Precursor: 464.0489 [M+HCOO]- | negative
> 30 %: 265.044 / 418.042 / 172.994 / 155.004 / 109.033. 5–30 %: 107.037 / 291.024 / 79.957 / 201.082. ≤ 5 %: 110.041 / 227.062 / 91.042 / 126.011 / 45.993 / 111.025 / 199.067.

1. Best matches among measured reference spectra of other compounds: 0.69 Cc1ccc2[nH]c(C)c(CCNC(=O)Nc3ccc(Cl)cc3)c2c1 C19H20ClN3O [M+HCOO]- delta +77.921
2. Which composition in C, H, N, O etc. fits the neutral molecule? C19H15ClFN3O3S
3. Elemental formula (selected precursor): C20H16ClFN3O5S-
4. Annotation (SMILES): O=C(Nc1ccc(Cl)cc1)Nc1ccc(S(=O)(=O)Nc2ccc(F)cc2)cc1
5. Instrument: Orbitrap ID-X
6. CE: stepped or merged NCE 15/20/60
